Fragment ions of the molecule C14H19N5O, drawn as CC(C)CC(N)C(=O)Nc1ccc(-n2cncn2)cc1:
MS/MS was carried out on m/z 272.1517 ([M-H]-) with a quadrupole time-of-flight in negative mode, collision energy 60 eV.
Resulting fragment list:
(90.035,6) "C6H4N-" / (115.029,3) / (117.046,100) "C7H5N2-" / (158.061,3) / (159.068,5) "C8H7N4-"
